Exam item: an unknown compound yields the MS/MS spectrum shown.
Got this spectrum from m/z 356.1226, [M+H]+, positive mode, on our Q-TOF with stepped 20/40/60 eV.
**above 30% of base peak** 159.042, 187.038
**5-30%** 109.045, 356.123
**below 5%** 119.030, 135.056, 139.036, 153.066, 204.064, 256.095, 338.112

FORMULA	C16H16F3N3O3
GROUPS	amide, benzene ring, pyrazole, trifluoromethyl
NAME	2-methyl-N-[(3S,4S)-4-(1H-pyrazol-4-yloxy)oxolan-3-yl]-4-(trifluoromethyl)benzamide
SMILES	Cc1cc(C(F)(F)F)ccc1C(=O)NC1COCC1Oc1cn[nH]c1
